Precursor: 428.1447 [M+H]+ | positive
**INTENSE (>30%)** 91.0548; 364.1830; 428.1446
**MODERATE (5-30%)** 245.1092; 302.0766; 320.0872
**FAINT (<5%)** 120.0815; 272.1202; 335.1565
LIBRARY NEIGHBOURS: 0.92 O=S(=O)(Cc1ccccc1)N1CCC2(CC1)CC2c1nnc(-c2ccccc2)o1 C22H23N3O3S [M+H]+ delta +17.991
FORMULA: C22H22FN3O3S
FRAGMENTS: 320.0872 C15H15FN3O2S+; 302.0766 C15H13FN3OS+; 272.1202 C15H15FN3O+; 245.1092 C14H14FN2O+; 91.0548 C7H7+
GROUPS: sulfonamide; benzene ring; piperidine; aryl fluoride
SMILES: O=S(=O)(Cc1ccccc1)N1CCC2(CC1)CC2c1nnc(-c2cccc(F)c2)o1
INSTRUMENT: Bruker timsTOF Pro 2
COLLISION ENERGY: 20 eV
CCS: 197.1
